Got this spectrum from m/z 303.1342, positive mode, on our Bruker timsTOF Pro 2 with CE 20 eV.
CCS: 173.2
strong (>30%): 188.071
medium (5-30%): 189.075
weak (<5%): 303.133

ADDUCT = [M+H]+
NEUTRAL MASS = 302.1267
CANDIDATE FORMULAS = C16H18N2O4 (+0.9 ppm), C8H22N4O6S (+3.0 ppm), C9H15FN8O3 (+6.0 ppm), C11H24FO6P (-8.4 ppm), C16H19ClN4 (-9.6 ppm); 41 CHNOPSFCl formulas within 10 ppm
FORMULA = C16H18N2O4
FRAGMENTS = 188.071 C11H10NO2+
GROUPS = carboxylic acid; amide; lactam; benzene ring; pyrrolidine
SMILES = C1CC(C(=O)O)N(C(=O)c2ccc(N3CCCC3=O)cc2)C1
